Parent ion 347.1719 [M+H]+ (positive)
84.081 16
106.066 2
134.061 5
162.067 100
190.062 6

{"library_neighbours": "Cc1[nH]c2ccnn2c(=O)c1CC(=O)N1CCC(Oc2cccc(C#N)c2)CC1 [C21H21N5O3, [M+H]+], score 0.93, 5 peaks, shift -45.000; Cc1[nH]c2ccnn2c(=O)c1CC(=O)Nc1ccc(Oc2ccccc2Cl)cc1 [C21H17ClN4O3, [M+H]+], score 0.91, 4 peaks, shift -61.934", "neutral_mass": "346.1641", "candidate_formulas": "C17H22N4O4 (+1.5 ppm), C20H21F3N2 (-3.1 ppm), C11H24F2N4O6 (-5.1 ppm), C17H25ClF2N2O (+6.6 ppm); 54 CHNOPSFCl formulas within 10 ppm", "formula": "C17H22N4O4", "precursor_ion": "C17H23N4O4+", "fragments": "190.062 C9H8N3O2+, 162.067 C8H8N3O+, 84.081 C5H10N+", "smiles": "[nH]1c(C)c(CC(=O)NC2(C(=O)OCC)CCCC2)c(=O)n2nccc12", "instrument": "Bruker timsTOF Pro 2", "collision_energy": "40 eV", "ccs": "183.0"}
